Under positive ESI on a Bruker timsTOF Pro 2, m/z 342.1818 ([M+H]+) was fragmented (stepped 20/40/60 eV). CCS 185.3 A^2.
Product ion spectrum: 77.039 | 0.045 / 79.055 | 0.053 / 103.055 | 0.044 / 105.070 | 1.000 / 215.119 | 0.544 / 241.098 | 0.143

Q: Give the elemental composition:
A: C19H23N3O3
Q: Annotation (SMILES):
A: Cc1ccc(Cn2cccc(NC(=O)NC3CCOC3C)c2=O)cc1
